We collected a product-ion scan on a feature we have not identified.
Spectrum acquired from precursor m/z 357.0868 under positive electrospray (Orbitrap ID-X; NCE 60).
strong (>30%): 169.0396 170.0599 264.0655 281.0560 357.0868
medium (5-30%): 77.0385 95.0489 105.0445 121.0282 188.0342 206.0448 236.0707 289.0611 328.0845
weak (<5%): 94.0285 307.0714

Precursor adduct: [M+H]+
From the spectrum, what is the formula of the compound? C21H12N2O4
SMILES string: O=c1c2ccccc2oc2nc(-c3ccco3)n(-c3ccccc3)c(=O)c12
